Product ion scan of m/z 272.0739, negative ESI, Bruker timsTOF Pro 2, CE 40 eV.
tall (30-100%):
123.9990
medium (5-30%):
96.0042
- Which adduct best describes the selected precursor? [M-H]-
- What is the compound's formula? C15H15NO2S
- What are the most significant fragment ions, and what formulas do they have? 123.9990 C6H4OS-, 96.0042 C5H4S-
- What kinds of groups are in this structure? amide; phenol; thioether; benzene ring
- Propose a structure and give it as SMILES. CNC(=O)c1ccc(CSc2ccccc2O)cc1
